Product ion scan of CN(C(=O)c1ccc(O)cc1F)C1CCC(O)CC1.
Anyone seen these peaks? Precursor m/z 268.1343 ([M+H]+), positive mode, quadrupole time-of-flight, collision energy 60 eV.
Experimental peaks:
77.038 → 6 "C6H5+"
79.054 → 14 "C6H7+"
81.070 → 11 "C6H9+"
83.029 → 66 "C5H4F+"
111.024 → 27 "C6H4FO+"
125.042 → 2
137.027 → 12 "C7H4FNO+"
139.020 → 100 "C7H4FO2+"
152.052 → 5 "C8H7FNO+"
Collision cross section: 160.8
